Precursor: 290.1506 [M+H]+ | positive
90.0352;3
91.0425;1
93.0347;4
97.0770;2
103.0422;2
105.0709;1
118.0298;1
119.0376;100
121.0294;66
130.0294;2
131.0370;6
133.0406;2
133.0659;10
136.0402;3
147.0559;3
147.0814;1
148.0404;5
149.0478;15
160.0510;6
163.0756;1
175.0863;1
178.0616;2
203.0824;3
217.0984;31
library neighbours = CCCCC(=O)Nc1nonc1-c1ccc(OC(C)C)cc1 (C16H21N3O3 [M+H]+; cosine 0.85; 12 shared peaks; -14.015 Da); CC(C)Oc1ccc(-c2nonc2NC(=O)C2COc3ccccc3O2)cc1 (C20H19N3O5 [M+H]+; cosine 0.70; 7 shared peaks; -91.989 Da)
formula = C15H19N3O3
smiles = CC(C)Oc1ccc(-c2nonc2NC(=O)C(C)C)cc1
name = 2-methyl-N-{4-[4-(propan-2-yloxy)phenyl]-1,2,5-oxadiazol-3-yl}propanamide
instrument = Bruker timsTOF Pro 2
collision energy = 40 eV
ccs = 173.1
